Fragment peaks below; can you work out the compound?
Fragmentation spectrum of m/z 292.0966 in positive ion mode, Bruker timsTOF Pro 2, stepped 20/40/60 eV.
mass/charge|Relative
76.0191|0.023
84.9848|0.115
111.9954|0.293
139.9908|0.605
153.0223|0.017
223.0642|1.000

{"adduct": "[M+H]+", "formula": "C13H14ClN5O", "smiles": "O=C(c1ccncc1Cl)N1CCCC1Cn1ccnn1"}
